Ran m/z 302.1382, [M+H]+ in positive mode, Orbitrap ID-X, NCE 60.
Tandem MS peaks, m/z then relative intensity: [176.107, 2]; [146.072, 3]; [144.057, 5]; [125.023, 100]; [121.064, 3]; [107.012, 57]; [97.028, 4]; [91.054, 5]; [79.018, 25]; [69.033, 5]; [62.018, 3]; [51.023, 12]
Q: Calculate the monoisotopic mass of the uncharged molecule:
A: 301.1314
Q: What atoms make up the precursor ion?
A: C17H20NO4+
Q: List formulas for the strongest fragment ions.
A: 125.023 C6H5O3+; 107.012 C6H3O2+; 79.018 C5H3O+; 69.033 C4H5O+; 51.023 C4H3+
Q: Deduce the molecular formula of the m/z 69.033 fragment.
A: C4H5O+
Q: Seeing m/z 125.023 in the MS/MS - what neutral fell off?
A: C11H15NO
Q: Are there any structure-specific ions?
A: 91.054 = benzyl/tropylium
Q: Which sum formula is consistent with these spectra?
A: C17H19NO4
Q: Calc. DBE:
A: 9
Q: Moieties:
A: carboxylic acid; methoxy; tertiary amine; benzene ring; pyrrolidine; furan
Q: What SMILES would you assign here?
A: C(c1cc(C(=O)O)co1)N1CCCC1c1cccc(OC)c1
